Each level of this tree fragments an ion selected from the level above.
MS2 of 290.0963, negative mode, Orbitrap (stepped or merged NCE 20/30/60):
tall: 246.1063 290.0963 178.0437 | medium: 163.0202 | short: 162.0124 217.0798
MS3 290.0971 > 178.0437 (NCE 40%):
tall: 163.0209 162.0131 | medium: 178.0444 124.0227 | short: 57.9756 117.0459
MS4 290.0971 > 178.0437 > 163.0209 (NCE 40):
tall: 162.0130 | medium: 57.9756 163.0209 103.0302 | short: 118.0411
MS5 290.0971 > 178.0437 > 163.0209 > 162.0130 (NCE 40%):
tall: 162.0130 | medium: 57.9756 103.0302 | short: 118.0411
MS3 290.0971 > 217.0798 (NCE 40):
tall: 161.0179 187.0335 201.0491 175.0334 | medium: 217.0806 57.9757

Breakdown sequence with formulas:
C14H16N3O2S- -(C6H8O2)-> C8H8N3S- -(CH3)-> C7H5N3S- -(H)-> C7H4N3S-
C14H16N3O2S- -(C2H3NO2)-> C12H13N2S-
ADDUCT: [M-H]-
FORMULA: C14H17N3O2S
SMILES: CCc1cc2c(N3CC(C)C(C(=O)O)C3)ncnc2s1
